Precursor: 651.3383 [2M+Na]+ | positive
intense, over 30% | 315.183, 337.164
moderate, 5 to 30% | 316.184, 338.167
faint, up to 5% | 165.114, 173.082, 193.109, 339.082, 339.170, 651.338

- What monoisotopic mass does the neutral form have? 314.1743
- Elemental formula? C17H22N4O2
- For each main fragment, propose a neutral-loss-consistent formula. 337.164 C17H22N4NaO2+
- Proposed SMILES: CCc1ccccc1OCC(=O)N1CCCCC1c1nc[nH]n1
- Instrument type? Bruker timsTOF Pro 2
- Energy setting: 20/40/60 eV combined
- Collision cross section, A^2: 244.8
